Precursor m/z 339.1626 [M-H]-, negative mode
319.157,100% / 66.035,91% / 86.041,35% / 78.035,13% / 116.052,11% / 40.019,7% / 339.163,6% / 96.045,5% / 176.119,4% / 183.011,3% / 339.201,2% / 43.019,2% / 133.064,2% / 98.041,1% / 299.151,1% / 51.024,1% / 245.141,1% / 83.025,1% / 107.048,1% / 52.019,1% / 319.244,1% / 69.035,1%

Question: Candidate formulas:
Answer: C9H19F3N10O (+1.0 ppm), C19H29FS2 (+1.2 ppm), C10H24N6O7 (-2.3 ppm), C16H22F2N4O2 (-3.5 ppm), C14H30ClN2O3P (+4.8 ppm); 22 CHNOPSFCl formulas within 5 ppm
Question: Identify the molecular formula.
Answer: C16H22F2N4O2
Question: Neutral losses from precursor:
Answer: FH (hydrogen fluoride) to 319.157
Question: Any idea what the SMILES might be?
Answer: O=C(Nc1ccc(N2CCCCC2)nc1)N1CCOCC(F)(F)C1
Question: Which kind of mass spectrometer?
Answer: Orbitrap ID-X, MSn scans merged into one pseudo-MS2
Question: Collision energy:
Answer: stepped or merged NCE 15/20/40/60
